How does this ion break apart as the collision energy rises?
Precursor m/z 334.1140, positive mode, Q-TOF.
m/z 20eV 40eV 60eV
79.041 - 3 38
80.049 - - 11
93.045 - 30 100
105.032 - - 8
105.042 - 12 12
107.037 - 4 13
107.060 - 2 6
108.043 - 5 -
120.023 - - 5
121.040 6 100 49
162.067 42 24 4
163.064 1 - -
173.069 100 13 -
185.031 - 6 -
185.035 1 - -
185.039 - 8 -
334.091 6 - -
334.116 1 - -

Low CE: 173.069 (C8H10N2NaO+) most intense. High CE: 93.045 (C5H5N2+) most intense.
Adduct	[M+Na]+
Formula	C15H16F3N3O
Name	N,N-dimethyl-5-({[4-(trifluoromethyl)phenyl]amino}methyl)-1H-pyrrole-2-carboxamide
Smiles	CN(C)C(=O)c1ccc(CNc2ccc(C(F)(F)F)cc2)[nH]1
